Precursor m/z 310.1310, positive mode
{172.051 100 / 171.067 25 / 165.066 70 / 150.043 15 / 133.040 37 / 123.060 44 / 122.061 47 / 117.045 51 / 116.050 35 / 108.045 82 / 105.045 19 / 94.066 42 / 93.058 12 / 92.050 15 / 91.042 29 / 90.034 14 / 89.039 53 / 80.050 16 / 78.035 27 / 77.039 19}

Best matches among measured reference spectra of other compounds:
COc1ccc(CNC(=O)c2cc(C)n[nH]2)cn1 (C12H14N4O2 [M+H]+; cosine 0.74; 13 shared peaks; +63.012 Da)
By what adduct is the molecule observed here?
[M+H]+
Which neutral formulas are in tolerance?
C13H16FN5O3 (0.0 ppm), C16H15N5O2 (+3.7 ppm), C11H16ClN9 (+6.5 ppm); 31 CHNOPSFCl formulas within 10 ppm
Suggest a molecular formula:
C16H15N5O2
Assigned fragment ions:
172.051 C9H6N3O+; 165.066 C8H9N2O2+; 122.061 C7H8NO+; 117.045 C7H5N2+; 108.045 C6H6NO+
Detected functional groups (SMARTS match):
amide; methoxy; benzene ring; pyridine
Q: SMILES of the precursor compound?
COc1ccc(CNC(=O)c2cnn(-c3ccccc3)n2)cn1
MS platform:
Bruker timsTOF Pro 2
Collision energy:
60 eV
Collision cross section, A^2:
180.6
